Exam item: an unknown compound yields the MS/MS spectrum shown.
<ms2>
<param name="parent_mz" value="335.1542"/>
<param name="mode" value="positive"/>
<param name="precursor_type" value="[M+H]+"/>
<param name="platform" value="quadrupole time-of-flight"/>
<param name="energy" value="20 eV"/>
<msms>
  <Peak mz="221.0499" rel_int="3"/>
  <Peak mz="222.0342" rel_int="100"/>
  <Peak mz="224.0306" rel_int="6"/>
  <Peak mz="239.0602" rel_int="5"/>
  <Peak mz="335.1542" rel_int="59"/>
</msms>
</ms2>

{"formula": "C16H22N4O2S", "smiles": "Cn1c(SCC(=O)NC2CCCCCC2)nnc1-c1ccco1"}
